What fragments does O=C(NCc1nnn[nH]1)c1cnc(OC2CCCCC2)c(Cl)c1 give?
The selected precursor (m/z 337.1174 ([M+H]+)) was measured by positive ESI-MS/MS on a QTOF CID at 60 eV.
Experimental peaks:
Peak m/z | Int.
---: | ---:
72.9852 | 43
99.9959 | 16
111.9956 | 2
127.9907 | 75
155.9859 | 100
173.0124 | 3
